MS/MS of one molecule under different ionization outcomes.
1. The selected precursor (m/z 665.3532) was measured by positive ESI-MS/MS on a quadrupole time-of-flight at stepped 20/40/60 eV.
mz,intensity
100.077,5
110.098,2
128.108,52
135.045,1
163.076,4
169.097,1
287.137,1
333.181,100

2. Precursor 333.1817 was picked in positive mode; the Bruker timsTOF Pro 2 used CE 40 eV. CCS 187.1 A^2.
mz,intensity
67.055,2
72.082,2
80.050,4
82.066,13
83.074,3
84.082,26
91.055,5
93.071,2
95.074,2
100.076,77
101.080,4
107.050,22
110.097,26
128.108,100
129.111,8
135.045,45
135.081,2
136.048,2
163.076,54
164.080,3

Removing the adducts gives 332.1730 from 665.3532 as [2M+H]+, 332.1744 from 333.1817 as [M+H]+.
{"formula": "C18H24N2O4", "fragments": "from the [M+H]+ precursor, 163.076 C10H11O2+; 135.045 C8H7O2+; 128.108 C7H14NO+; 110.097 C7H12N+; 100.076 C5H10NO+", "smiles": "CCOC(=O)c1ccc(CNC(=O)N2CCOC3(CCC3)C2)cc1"}
